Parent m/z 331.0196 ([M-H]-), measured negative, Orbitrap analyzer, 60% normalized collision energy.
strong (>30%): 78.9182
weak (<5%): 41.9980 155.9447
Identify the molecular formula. C14H13BrN4O
MS2 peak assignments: 78.9182 Br-, 41.9980 CNO-
Which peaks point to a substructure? 78.9182 = bromide; 41.9980 = cyanate
Write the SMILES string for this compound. O=C(NC1CN(c2ccccn2)C1)c1cncc(Br)c1
